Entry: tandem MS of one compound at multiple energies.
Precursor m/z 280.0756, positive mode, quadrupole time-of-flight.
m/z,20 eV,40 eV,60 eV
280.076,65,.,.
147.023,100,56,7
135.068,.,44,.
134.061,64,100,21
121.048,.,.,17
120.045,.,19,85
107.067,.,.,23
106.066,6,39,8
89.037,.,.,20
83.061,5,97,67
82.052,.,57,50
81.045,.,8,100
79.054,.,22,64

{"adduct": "[M+H]+", "formula": "C12H13N3O3S", "smiles": "Cc1[nH]ncc1S(=O)(=O)N1CCOc2ccccc21"}
